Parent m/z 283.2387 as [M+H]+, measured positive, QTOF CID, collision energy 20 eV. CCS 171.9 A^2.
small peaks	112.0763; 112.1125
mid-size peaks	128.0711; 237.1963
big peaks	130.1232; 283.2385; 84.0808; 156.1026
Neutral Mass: 282.2307
Precursor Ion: C16H31N2O2+
Fragments: 237.1963 C14H25N2O+; 156.1026 C8H14NO2+; 130.1232 C7H16NO+; 128.0711 C6H10NO2+; 84.0808 C5H10N+
Neutral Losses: C2H6O (ethanol) to 237.1963
Diagnostic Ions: 84.0808 = tetrahydropyridinium (piperidine type)
Formula: C16H30N2O2
Rdbe: 3
Groups: urea; piperidine
Smiles: C1(OCC)CCCN(C(=O)NCC2CCCC(C)C2)C1
